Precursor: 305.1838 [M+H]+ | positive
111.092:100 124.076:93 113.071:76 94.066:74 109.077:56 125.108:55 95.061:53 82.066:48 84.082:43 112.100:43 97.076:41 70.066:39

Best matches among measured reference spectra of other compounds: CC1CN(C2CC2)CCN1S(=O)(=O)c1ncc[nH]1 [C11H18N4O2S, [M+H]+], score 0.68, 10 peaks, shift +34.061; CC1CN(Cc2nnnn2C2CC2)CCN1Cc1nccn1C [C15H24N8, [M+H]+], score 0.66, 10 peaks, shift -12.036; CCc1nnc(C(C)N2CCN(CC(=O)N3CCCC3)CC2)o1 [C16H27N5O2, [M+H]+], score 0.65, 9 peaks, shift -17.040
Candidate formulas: C13H20N8O (+1.7 ppm), C8H20F4N8 (+6.0 ppm), C12H24N4O5 (+6.1 ppm); 15 CHNOPSFCl formulas within 10 ppm
Formula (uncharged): C13H20N8O
Note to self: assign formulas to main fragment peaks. 124.076 C7H10NO+; 113.071 C5H9N2O+; 111.092 C6H11N2+; 109.077 C6H9N2+; 94.066 C6H8N+
Structure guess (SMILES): CN(C)C1CN(C(=O)CCn2ccnn2)CC1n1ccnn1
Instrument: Bruker timsTOF Pro 2
Which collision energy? 40 eV
CCS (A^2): 232.4
